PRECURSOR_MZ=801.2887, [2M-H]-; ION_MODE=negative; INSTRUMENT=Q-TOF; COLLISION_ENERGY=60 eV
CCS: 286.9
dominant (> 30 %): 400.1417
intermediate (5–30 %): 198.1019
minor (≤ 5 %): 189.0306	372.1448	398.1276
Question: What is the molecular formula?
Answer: C22H19N5O3
Question: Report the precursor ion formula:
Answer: C44H37N10O6-
Question: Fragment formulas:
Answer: 400.1417 C22H18N5O3-; 198.1019 C12H12N3-
Question: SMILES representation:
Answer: O=C1NC(=O)c2cc(C(=O)N3CCC(c4nc(-c5ccccc5)n[nH]4)CC3)ccc21
